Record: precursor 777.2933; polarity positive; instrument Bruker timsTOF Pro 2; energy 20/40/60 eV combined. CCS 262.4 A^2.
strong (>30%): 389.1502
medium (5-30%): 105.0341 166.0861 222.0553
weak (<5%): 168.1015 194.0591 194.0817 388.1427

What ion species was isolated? [2M+H]+. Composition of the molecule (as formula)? C23H20N2O4. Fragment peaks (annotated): 389.1502 C23H21N2O4+; 222.0553 C14H8NO2+; 166.0861 C9H12NO2+. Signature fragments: 105.0341 = benzoyl. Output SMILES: COc1ccc(N(C)C(=O)c2ccc3noc(-c4ccccc4)c3c2)cc1OC.
